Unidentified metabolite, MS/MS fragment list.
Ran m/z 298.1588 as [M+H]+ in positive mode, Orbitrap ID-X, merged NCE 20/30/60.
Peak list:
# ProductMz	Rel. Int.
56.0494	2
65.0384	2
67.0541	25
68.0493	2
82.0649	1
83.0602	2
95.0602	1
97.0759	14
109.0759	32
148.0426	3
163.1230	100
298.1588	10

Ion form [M+H]+; neutral M computed as 298.1588 - 1.0073 = 297.1515.
Accurate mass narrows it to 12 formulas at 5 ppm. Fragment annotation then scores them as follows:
C12H17F2N7 +0.6 ppm, 100%
C14H23N3O2S +1.4 ppm, 100%
C11H24FN3O3S -2.4 ppm, 27%
C9H18F3N7O -3.3 ppm, 100%
C9H24ClN7S +4.3 ppm, 25%
Peak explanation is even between C14H23N3O2S and C12H17F2N7. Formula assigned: C14H23N3O2S (+1.4 ppm, RDBE 5).
Can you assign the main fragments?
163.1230 C10H15N2+, loss of C4H9NO2S
109.0759 C6H9N2+, loss of C8H15NO2S
97.0759 C5H9N2+, loss of C9H15NO2S
67.0541 C5H7+, loss of C9H17N3O2S
Which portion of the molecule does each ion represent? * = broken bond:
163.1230 *Cc1cn(C)nc1C1CCCC1
97.0759 *Cc1cn(C)nc1*
67.0541 *C1CCCC1
The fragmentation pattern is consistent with Cn1cc(CN2CCS(=O)(=O)CC2)c(C2CCCC2)n1, formula C14H23N3O2S.
